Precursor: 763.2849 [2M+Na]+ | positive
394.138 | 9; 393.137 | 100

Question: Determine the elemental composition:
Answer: C19H22N4O2S
Question: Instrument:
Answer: Bruker timsTOF Pro 2
Question: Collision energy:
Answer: 20 eV
Question: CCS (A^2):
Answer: 257.7
